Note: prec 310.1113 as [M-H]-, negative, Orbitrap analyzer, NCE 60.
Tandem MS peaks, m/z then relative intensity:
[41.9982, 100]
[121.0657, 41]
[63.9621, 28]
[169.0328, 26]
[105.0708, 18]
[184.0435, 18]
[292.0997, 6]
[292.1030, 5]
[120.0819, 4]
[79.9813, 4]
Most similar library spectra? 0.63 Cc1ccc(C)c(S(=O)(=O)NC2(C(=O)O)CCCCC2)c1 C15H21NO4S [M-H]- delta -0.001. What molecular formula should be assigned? C15H21NO4S. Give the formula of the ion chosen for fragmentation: C15H20NO4S-. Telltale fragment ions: 41.9982 = cyanate. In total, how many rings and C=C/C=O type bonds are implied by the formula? 6. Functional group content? amide, sulfonamide, benzene ring. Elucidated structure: Cc1ccc(S(=O)(=O)NC(=O)C2CCOC(C)C2)c(C)c1.
